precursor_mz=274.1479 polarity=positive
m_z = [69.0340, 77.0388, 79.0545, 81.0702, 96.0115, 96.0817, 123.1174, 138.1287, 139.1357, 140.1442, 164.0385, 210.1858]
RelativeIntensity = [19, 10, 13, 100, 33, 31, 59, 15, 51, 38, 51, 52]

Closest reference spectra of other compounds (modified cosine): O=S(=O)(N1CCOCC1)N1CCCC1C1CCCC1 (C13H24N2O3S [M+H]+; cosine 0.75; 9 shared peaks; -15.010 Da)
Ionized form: [M+H]+
Neutral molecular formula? C13H23NO3S
Annotated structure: C1CC(S(=O)(=O)NC2CC2C2CCCCC2)CO1
Can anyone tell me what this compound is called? N-(2-cyclohexylcyclopropyl)oxolane-3-sulfonamide
Instrument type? Bruker timsTOF Pro 2
Energy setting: stepped 20/40/60 eV
Collision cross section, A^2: 163.7
